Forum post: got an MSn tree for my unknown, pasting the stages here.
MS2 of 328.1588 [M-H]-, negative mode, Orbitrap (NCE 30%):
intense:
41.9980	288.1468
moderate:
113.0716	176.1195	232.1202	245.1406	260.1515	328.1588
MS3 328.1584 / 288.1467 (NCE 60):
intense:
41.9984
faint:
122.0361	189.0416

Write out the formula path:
C14H20F2N5O2-, minus F2H2 gives C14H18N5O2-
- What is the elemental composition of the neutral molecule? C14H21F2N5O2
- SMILES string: CC(C)Cn1ncc(NC(=O)N2CCNC(=O)C2C)c1C(F)F
